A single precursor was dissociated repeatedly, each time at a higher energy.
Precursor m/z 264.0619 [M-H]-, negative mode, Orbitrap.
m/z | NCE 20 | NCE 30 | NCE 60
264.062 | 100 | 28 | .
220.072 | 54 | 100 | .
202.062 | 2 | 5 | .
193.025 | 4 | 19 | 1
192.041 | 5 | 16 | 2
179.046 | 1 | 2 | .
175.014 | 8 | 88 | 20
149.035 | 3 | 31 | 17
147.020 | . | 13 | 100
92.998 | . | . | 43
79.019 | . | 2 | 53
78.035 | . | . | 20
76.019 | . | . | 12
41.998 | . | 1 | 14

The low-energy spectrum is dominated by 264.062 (C11H10N3O5-), the high-energy spectrum by 147.020 (C7H3N2O2-).
1. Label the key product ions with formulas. 220.072 C10H10N3O3-; 192.041 C8H6N3O3-; 175.014 C8H3N2O3-; 149.035 C7H5N2O2-; 147.020 C7H3N2O2-; 41.998 CNO-
2. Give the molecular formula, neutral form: C11H11N3O5
3. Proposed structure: Cc1oc2nc[nH]c(=O)c2c1C(=O)NC(C)C(=O)O
